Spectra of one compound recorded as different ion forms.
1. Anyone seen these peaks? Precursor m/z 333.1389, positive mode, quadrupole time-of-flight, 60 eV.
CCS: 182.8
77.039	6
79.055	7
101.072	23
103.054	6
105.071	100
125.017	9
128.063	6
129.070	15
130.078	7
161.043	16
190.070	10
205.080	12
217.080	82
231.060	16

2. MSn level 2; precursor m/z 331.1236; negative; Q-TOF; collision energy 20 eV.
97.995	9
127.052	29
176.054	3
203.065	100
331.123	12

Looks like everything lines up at 332.1316 from 333.1389 as [M+H]+, 332.1309 from 331.1236 as [M-H]- neutral.
State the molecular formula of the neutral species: C16H20N4O2S. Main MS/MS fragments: from the [M-H]- precursor, 203.065 C11H11N2S-; 127.052 C5H7N2O2-; 97.995 C3H2N2S-. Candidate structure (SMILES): Cc1cccc(Cc2cnc(NC(=O)CN(C)CC(N)=O)s2)c1. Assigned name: 2-{methyl[({5-[(3-methylphenyl)methyl]-1,3-thiazol-2-yl}carbamoyl)methyl]amino}acetamide.
